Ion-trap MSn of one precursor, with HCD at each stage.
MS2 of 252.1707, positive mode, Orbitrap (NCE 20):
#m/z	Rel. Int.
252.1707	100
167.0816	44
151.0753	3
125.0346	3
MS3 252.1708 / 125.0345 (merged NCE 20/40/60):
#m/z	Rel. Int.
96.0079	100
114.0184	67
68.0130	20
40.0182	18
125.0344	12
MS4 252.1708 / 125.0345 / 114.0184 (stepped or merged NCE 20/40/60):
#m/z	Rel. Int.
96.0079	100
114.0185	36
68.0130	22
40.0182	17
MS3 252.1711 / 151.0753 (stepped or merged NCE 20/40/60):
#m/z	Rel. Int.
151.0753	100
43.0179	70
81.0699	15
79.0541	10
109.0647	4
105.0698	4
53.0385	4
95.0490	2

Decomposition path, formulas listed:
C13H22N3O2+, minus C8H17N gives C5H5N2O2+
1. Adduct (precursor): [M+H]+
2. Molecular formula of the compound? C13H21N3O2
3. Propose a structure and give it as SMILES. CC(CNC(=O)c1cocn1)CN1CCCCC1
